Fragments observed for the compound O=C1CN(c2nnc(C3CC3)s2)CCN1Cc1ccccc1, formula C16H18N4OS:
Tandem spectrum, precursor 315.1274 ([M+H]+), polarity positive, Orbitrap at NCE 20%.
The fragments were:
mass = [91.0537, 134.0959, 223.0645, 287.1324, 315.1273];
i = [31, 4, 2, 4, 100];
ion = ["C7H7+", "C9H12N+", "C9H11N4OS+", "C15H19N4S+", "C16H19N4OS+"]
